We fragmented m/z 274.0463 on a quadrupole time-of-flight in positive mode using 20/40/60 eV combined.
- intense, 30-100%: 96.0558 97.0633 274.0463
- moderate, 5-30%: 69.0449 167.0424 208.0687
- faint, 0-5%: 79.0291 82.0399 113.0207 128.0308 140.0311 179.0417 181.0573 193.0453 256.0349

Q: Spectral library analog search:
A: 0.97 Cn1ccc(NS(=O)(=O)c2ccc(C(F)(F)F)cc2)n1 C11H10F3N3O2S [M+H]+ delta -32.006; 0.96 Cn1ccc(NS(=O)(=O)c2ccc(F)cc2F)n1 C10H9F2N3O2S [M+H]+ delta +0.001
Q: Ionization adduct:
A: [M+H]+
Q: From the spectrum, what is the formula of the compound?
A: C10H9F2N3O2S
Q: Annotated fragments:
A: 256.0349 C10H8F2N3OS+, 96.0558 C4H6N3+, 69.0449 C3H5N2+
Q: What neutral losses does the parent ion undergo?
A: H2O (water) to 256.0349
Q: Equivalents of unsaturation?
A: 7
Q: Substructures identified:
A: sulfonamide; benzene ring; pyrazole; aryl fluoride
Q: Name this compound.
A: 3,4-difluoro-N-(1-methyl-1H-pyrazol-3-yl)benzene-1-sulfonamide
Q: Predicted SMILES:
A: Cn1ccc(NS(=O)(=O)c2ccc(F)c(F)c2)n1
